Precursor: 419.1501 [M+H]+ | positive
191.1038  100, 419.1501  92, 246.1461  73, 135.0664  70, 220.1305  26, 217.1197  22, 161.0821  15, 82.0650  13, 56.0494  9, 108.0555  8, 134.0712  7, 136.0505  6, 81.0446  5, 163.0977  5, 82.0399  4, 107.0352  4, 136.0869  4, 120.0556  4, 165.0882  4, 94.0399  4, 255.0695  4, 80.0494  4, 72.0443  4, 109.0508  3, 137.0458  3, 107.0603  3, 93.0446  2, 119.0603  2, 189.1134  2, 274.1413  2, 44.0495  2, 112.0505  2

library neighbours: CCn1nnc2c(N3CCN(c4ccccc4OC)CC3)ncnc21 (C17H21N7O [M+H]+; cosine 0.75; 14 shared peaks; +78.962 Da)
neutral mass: 418.1433
candidate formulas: C18H20ClFN8O (-1.1 ppm), C13H20ClF5N8 (+2.1 ppm), C25H22O6 (+2.8 ppm); 96 CHNOPSFCl formulas within 5 ppm
formula: C18H20ClFN8O
fragments: 246.1461 C11H16N7+, 220.1305 C9H14N7+, 217.1197 C10H13N6+, 191.1038 C8H11N6+, 82.0650 C5H8N+
smiles: N1(CC(=O)Nc2ccc(F)c(Cl)c2)CCN(c2ncnc3c2nnn3CC)CC1
instrument: Orbitrap ID-X
collision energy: NCE 20/30/60 merged
